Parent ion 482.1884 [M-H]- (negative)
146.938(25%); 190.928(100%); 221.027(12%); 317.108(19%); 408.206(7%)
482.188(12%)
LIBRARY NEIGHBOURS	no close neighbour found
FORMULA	C24H29N5O4S
CLASS	Benzoic acids and derivatives
GROUPS	ester, amide, thioether, benzene ring, piperidine, pyrimidine
SMILES	C1(C(=O)NC2CC2)CCN(c2cc(SCC(=O)Nc3ccc(C(=O)OCC)cc3)ncn2)CC1
NAME	ETHYL 4-[2-({6-[4-(CYCLOPROPYLCARBAMOYL)PIPERIDIN-1-YL]PYRIMIDIN-4-YL}SULFANYL)ACETAMIDO]BENZOATE
INSTRUMENT	Orbitrap ID-X
COLLISION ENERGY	20% (normalized)
